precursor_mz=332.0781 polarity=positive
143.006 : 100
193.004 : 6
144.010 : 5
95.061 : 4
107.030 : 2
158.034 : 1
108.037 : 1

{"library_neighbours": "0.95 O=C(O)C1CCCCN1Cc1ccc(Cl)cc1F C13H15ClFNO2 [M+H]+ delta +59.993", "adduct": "[M+H]+", "neutral_mass": "331.0699", "formula": "C14H13ClF3N3O", "smiles": "Cn1cc(CC(=O)NC(c2ccc(Cl)cc2)C(F)(F)F)cn1", "instrument": "Bruker timsTOF Pro 2", "collision_energy": "60 eV", "ccs": "183.5"}
